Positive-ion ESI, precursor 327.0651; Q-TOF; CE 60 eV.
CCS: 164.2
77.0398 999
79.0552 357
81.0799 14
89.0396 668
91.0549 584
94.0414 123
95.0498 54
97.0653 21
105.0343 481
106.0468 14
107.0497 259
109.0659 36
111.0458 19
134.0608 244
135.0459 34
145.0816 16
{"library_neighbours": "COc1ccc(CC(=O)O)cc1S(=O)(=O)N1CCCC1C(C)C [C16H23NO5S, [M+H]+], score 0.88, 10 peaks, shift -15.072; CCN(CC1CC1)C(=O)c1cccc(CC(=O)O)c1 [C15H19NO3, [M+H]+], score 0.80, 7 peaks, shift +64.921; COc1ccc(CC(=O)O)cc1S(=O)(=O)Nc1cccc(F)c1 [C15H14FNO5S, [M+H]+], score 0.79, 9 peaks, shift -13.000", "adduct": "[M+H]+", "candidate_formulas": "C12H12FN4O4P (-0.6 ppm), C13H14N2O6S (+1.7 ppm), C15H19O2PS2 (+4.3 ppm); 103 CHNOPSFCl formulas within 10 ppm", "formula": "C13H14N2O6S", "fragments": "109.0659 C7H9O+; 107.0497 C7H7O+; 105.0343 C7H5O+; 91.0549 C7H7+; 89.0396 C7H5+; 79.0552 C6H7+; 77.0398 C6H5+", "diagnostic_ions": "107.0497 = hydroxybenzyl, 91.0549 = benzyl/tropylium, 77.0398 = phenyl", "smiles": "COc1ccc(CC(=O)O)cc1S(=O)(=O)Nc1cnoc1C"}
